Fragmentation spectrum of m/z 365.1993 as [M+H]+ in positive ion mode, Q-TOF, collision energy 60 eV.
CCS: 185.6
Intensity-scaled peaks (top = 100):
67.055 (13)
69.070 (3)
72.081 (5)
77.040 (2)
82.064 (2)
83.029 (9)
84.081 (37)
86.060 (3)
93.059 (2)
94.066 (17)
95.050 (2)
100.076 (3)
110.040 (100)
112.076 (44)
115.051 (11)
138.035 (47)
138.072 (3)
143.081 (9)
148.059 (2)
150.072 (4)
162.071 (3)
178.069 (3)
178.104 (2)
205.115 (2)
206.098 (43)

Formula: C18H25FN4O3
Smiles: CCN(C)C(=O)CNC(=O)N1CCC(C(=O)Nc2ccc(F)cc2)CC1
Name: N1-{[ethyl(methyl)carbamoyl]methyl}-N4-(4-fluorophenyl)piperidine-1,4-dicarboxamide
